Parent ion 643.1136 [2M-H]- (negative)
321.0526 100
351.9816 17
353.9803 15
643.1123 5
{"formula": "C12H13F3N2O3S", "instrument": "Bruker timsTOF Pro 2", "collision_energy": "20 eV", "ccs": "241.4"}
